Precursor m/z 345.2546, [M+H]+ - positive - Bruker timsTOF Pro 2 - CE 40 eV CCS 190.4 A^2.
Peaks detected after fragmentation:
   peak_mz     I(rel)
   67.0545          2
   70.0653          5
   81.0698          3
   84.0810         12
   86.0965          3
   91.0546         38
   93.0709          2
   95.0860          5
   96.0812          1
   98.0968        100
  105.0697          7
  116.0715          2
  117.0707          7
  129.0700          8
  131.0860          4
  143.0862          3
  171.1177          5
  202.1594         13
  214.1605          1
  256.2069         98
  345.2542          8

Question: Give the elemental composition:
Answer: C21H32N2O2
Question: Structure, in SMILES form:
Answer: CN(CC(=O)O)C1CCN(CC2CCC(c3ccccc3)CC2)CC1
